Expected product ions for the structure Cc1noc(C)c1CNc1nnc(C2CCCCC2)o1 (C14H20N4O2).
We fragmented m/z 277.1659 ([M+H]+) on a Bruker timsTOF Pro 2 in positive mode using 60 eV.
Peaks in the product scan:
MZ	Intensity
68.0501	1.00
83.0859	0.56
110.0602	0.49
79.0542	0.19
151.0870	0.16
81.0702	0.14
91.0542	0.08
86.0352	0.07
108.0818	0.06
80.0498	0.06
93.0577	0.05
CCS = 170.2
